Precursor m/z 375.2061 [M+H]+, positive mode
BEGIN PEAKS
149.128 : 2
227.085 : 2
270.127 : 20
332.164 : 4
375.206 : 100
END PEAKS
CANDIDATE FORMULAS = C16H30N4O4S (+0.1 ppm), C15H32ClFN2O5 (+1.2 ppm), C16H28ClFN6O (-2.4 ppm), C17H31F4O2P (-2.6 ppm); 30 CHNOPSFCl formulas within 5 ppm
FORMULA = C16H30N4O4S
FRAGMENTS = 332.164 C14H26N3O4S+, 270.127 C12H20N3O2S+
SMILES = NCCOCCOCCNC(=O)CCCCC1SCC2NC(=O)NC21
INSTRUMENT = Orbitrap ID-X
COLLISION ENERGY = NCE 20
